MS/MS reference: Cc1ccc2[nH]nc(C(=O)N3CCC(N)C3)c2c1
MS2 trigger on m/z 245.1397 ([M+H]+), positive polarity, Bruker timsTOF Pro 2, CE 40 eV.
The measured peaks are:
strong (>30%)	159.056
medium (5-30%)	77.040, 104.050, 131.061
weak (<5%)	103.055
